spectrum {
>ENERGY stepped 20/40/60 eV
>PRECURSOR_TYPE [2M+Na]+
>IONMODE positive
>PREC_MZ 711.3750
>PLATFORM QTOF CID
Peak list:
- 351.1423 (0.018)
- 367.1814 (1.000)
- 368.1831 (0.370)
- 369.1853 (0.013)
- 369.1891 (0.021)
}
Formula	C17H26F2N2O3
